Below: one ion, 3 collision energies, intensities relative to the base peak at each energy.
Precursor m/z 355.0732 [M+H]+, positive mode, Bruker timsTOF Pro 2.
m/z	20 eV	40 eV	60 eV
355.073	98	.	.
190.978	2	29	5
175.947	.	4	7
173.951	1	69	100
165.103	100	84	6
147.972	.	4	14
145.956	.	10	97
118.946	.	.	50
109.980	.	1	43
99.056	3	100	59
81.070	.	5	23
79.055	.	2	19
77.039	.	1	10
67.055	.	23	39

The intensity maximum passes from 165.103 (C9H13N2O+) at low energy to 173.951 (C6H2Cl2NO+) at high energy.
Formula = C15H16Cl2N4O2
Smiles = Cc1nnc(CC2CCC(NC(=O)c3c(Cl)cncc3Cl)C2)o1
